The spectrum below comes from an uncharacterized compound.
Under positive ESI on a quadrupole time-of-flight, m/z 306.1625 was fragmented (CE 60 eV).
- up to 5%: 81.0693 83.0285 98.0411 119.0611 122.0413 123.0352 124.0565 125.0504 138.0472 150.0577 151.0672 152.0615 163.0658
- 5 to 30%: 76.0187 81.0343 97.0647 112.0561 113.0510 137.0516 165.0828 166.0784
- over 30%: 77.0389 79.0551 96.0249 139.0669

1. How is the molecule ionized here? [M+H]+
2. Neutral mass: 305.1540
3. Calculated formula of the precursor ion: C16H21FN3O2+
4. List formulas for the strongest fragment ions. 139.0669 C7H8FN2+; 137.0516 C7H6FN2+; 113.0510 C5H6FN2+; 96.0249 C5H3FN+; 77.0389 C6H5+
5. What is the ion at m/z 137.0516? C7H6FN2+
6. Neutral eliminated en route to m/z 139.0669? C9H13NO2
7. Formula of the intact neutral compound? C16H20FN3O2
8. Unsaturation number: 8
9. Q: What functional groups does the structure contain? amide; aniline nitrogen; pyridine; piperazine; aryl fluoride
10. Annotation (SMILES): Fc1ccc(N2CCN(C(=O)C3CC4CCC3O4)CC2)nc1
11. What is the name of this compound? rac-1-(5-fluoropyridin-2-yl)-4-[(1R,2S,4S)-7-oxabicyclo[2.2.1]heptane-2-carbonyl]piperazine
